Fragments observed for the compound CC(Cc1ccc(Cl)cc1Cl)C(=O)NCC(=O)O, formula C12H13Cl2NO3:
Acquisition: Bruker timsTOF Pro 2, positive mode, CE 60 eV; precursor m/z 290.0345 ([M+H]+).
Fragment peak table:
High (over 30%): 158.9769 [C7H5Cl2+] | Mid (5 to 30%): 89.0389 [C7H5+]	99.0005	123.0001 [C7H4Cl+]	124.0076 [C7H5Cl+] | Low (up to 5%): 115.0539 [C9H7+]	132.9624
